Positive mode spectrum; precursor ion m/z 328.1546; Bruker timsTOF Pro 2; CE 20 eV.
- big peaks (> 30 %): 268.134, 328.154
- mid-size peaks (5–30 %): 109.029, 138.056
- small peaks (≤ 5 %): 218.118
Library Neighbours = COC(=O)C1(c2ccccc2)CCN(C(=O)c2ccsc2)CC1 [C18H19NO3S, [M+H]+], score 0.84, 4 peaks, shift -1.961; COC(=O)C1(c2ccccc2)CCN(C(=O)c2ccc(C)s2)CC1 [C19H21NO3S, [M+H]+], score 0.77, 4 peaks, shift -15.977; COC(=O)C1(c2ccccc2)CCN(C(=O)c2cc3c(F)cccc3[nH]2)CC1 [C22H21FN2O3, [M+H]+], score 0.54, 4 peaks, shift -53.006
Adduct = [M+H]+
Neutral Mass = 327.1471
Formula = C19H21NO4
Fragments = 268.134 C17H18NO2+, 138.056 C7H8NO2+, 109.029 C6H5O2+
Smiles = c1(C2(C(=O)OC)CCN(C(=O)c3occc3C)CC2)ccccc1
